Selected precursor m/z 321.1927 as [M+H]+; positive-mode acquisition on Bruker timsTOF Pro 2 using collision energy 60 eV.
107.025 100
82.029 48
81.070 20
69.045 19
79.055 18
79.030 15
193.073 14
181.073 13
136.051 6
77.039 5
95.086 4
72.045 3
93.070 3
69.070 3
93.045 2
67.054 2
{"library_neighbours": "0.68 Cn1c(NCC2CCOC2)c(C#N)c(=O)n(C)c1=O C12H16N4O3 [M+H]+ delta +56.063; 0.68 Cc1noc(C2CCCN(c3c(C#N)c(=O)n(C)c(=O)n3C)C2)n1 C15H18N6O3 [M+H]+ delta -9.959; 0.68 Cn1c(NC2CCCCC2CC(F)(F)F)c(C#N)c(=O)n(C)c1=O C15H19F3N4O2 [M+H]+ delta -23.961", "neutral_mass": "320.1848", "formula": "C16H24N4O3", "groups": "nitrile, pyrimidine", "smiles": "Cn1c(NCC2CCOC2C(C)(C)C)c(C#N)c(=O)n(C)c1=O"}
